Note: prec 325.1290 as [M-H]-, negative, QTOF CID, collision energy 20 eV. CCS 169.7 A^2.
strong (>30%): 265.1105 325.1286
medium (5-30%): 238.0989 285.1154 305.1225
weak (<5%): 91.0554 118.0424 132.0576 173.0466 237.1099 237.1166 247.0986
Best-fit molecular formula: C15H17F3N4O
What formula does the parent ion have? C15H16F3N4O-
How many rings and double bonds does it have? 8
What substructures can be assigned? amide, pyridine, trifluoromethyl
Structure, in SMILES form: C1CCC(C(F)(F)F)C(C(=O)NCc2nnc3ccccn23)C1
